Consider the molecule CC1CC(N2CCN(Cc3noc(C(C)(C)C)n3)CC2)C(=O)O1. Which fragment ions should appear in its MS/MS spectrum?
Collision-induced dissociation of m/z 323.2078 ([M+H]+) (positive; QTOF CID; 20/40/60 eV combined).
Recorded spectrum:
70.065;4 / 82.053;2 / 82.065;3 / 83.061;11 / 97.077;12 / 98.085;94 / 110.097;2 / 111.093;2 / 124.100;3 / 138.116;3 / 153.140;10 / 155.082;5 / 181.098;4 / 197.129;100 / 323.208;39
Ion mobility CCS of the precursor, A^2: 180.5
